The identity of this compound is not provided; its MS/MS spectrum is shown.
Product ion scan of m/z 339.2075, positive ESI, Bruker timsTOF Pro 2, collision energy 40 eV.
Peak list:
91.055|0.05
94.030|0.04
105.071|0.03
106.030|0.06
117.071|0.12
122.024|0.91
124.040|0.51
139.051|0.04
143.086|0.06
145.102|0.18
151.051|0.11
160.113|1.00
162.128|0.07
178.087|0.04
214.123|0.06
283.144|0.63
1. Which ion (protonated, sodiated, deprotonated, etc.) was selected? [M+H]+
2. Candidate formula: C21H26N2O2
3. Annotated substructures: amide, benzene ring, pyridine, pyrrolidine
4. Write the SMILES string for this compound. CC(C)COc1ccc(C(=O)N2CCC(c3ccccc3)C2C)cn1
